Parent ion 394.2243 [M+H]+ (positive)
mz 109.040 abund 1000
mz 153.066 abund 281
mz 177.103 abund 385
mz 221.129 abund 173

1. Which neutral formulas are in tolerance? C22H27N5O2 (+1.4 ppm), C19H28FN5O3 (-1.5 ppm), C19H33F2NO3S (+5.3 ppm); 44 CHNOPSFCl formulas within 10 ppm
2. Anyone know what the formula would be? C22H27N5O2
3. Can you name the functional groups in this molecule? amide, alcohol, benzene ring, pyrazole
4. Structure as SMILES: Cc1ccccc1-c1cc(NC(=O)c2cnn(C3CCCC3)c2C)n(CCO)n1
5. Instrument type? Bruker timsTOF Pro 2
6. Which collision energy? 40 eV
7. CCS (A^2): 204.3
